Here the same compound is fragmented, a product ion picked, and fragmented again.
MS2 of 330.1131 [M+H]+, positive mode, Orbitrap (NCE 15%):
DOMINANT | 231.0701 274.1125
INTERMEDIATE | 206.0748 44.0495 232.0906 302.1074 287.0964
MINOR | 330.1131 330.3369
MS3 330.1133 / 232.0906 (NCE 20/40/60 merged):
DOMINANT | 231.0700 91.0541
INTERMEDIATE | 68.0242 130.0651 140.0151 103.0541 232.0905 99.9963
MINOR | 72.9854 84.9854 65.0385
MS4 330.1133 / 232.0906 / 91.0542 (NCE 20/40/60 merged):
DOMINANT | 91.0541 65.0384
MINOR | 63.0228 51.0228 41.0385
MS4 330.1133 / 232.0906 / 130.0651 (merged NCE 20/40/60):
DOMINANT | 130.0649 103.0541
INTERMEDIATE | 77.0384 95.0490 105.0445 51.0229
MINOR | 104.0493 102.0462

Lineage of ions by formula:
C14H16N7OS+, minus C2H2N4O gives C12H14N3S+, minus C5H7N3S gives C7H7+
Give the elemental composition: C14H15N7OS
Q: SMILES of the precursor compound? CC(C(=O)Nc1nnc(CCc2ccccc2)s1)n1cnnn1
